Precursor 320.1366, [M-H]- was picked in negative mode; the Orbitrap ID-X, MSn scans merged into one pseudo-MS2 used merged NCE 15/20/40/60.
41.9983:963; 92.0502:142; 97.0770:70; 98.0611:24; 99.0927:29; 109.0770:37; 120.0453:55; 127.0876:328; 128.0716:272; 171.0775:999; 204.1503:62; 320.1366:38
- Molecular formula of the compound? C14H19N5O4
- Major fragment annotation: 171.0775 C7H11N2O3-; 128.0716 C6H10NO2-; 127.0876 C6H11N2O-; 120.0453 C7H6NO-; 109.0770 C6H9N2-; 97.0770 C5H9N2-; 92.0502 C6H6N-; 41.9983 CNO-
- Report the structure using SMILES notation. [N-]=[N+]=Nc1ccccc1COC(=O)NCCCCC(N)C(=O)O
